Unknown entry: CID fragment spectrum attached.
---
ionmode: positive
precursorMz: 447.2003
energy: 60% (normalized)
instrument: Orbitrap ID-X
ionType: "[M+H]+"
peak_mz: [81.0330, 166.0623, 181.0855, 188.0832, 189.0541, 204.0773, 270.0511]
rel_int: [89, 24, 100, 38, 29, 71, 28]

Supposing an [M+H]+ ion, M works out to 447.2003 - 1.0073 = 446.1930 Da.
The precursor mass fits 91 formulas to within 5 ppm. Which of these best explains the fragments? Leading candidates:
C25H31FO4S +0.7 ppm, 100%
C18H31FN6O2S2 -0.8 ppm, 100%
C17H27FN6O7 +1.1 ppm, 100%
C22H32F2O5S -1.9 ppm, 100%
C24H30O8 -2.3 ppm, 100%
Result: C24H30O8 (-2.3 ppm, RDBE 10). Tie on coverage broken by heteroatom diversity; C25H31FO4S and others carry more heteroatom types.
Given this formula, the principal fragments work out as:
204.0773 C12H12O3+, loss of C12H19O5
189.0541 C11H9O3+, loss of C13H22O5
188.0832 C12H12O2+, loss of C12H19O6
181.0855 C10H13O3+, loss of C14H18O5
166.0623 C9H10O3+, loss of C15H21O5
81.0330 C5H5O+, loss of C19H26O7
Structure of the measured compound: Yangambin, C24H30O8, COc1cc(C2OCC3C(c4cc(OC)c(OC)c(OC)c4)OCC23)cc(OC)c1OC.
Chemical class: Furanoid lignans
Documented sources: Magnolia biondii, Artemisia arborescens, Virola elongata, Piper caninum and others
